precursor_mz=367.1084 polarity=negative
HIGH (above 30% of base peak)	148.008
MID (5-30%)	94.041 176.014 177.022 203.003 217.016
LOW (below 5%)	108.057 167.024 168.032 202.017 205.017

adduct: [M-H]-
candidate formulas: C18H17ClN6O (+1.2 ppm), C18H25ClN2S2 (+2.5 ppm), C13H25N2O6PS (-3.9 ppm), C20H17FN2O4 (-4.2 ppm), C17H24Cl2F2O2 (+9.6 ppm); 122 CHNOPSFCl formulas within 10 ppm
formula: C18H17ClN6O
precursor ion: C18H16ClN6O-
name: 2-{4-[3-(4-chlorophenyl)-1H-pyrazole-4-carbonyl]piperazin-1-yl}pyrimidine
smiles: O=C(c1c[nH]nc1-c1ccc(Cl)cc1)N1CCN(c2ncccn2)CC1
instrument: Bruker timsTOF Pro 2
collision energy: 60 eV
ccs: 191.3
